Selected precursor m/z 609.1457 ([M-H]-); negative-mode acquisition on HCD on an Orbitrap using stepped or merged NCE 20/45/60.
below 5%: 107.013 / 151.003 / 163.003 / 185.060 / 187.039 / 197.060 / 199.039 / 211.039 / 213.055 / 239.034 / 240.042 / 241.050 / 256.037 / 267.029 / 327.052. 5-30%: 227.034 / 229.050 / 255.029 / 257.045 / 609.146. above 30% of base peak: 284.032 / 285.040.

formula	C27H30O16
fragments	285.040 C15H9O6-; 284.032 C15H8O6-; 257.045 C14H9O5-; 256.037 C14H8O5-; 255.029 C14H7O5-
rdbe	13
smiles	O=c1c(OC2OC(COC3OC(CO)C(O)C(O)C3O)C(O)C(O)C2O)c(-c2ccc(O)cc2)oc2cc(O)cc(O)c12
name	Kaempferol 3-O-gentiobioside
reported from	Senna alata, Tribulus terrestris and 6 more
